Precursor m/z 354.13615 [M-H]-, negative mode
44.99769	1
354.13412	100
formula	C21H17N5O
precursor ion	C21H16N5O-
rdbe	16
instrument	Orbitrap ID-X
collision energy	20% (normalized)
